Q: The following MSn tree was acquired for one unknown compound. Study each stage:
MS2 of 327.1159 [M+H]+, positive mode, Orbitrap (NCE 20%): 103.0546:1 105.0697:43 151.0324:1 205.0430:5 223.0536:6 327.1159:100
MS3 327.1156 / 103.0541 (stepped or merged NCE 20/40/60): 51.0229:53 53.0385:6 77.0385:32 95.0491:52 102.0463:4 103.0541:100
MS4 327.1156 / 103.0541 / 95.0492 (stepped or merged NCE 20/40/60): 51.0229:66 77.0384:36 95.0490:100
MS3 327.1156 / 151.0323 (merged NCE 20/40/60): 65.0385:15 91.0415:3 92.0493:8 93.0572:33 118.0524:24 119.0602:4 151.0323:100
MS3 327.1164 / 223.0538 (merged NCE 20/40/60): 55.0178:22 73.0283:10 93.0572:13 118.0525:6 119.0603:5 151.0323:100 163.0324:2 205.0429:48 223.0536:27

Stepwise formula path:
C18H19N2O2S+, minus C10H12N2O2S gives C8H7+
C18H19N2O2S+, minus C11H12O2 gives C7H7N2S+
C18H19N2O2S+, minus C8H8 gives C10H11N2O2S+
1. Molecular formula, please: C18H18N2O2S
2. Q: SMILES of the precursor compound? OC(=O)CCn1c(SCCc2ccccc2)nc2ccccc21
